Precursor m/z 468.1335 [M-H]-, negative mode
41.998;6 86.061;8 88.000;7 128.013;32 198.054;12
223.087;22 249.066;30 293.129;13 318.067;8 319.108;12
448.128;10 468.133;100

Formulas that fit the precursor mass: C16H26Cl2FN7O4 (+0.1 ppm), C17H23F4N5O4S (+0.2 ppm), C11H23ClF3N9O6 (-0.9 ppm), C20H25FN3O7P (-1.4 ppm), C22H20F5N3O3 (-3.6 ppm); 148 CHNOPSFCl formulas within 5 ppm
Neutral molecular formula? C22H20F5N3O3
Exercise: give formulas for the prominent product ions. 448.128 C22H18F4N3O3-; 249.066 C7H10F5N2O2-; 198.054 C7H8F4NO-; 128.013 C3H2F4N-; 88.000 C3F2N-; 86.061 C4H8NO-; 41.998 CNO-
From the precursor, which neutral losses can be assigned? FH (hydrogen fluoride) to 448.128
Equivalents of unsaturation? 12
Top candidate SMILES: CC(C)(C(=O)NCC(F)(F)C(F)(F)F)C(=O)NC1C(=O)Nc2ccccc2-c2ccccc21
Instrument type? Orbitrap ID-X
Collision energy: stepped or merged NCE 20/30/60
